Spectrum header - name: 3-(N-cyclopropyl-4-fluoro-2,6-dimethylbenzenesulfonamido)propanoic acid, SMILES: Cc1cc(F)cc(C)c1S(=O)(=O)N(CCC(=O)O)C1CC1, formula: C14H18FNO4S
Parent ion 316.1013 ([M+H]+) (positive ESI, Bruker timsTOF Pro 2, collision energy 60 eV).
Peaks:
+++ (> 30 %)	123.0613	103.0546 [C8H7+]	84.0810 [C5H10N+]	77.0390 [C6H5+]	70.0658 [C4H8N+]
++ (5–30 %)	121.0434 [C8H6F+]	109.0462	102.0473	97.0453	68.0496 [C4H6N+]	67.0548 [C5H7+]
+ (≤ 5 %)	139.0558	114.0576	102.0444 [C8H6+]	79.0533	65.0403
Collision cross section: 159.3
